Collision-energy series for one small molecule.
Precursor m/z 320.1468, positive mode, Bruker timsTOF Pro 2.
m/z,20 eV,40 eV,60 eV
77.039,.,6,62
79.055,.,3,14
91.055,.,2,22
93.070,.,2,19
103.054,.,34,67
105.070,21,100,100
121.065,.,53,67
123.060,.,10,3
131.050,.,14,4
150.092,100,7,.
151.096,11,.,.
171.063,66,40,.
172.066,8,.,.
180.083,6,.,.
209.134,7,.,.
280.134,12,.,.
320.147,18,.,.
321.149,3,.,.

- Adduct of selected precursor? [M+H]+
- Major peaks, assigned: 280.134 C18H18NO2+, 171.063 C9H9F2O+, 123.060 C8H8F+, 121.065 C8H9O+, 105.070 C8H9+, 103.054 C8H7+, 93.070 C7H9+, 91.055 C7H7+
- Which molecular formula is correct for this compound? C18H19F2NO2
- Structure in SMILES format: Cc1ccccc1CC(=O)NC(C)c1cccc(OC(F)F)c1
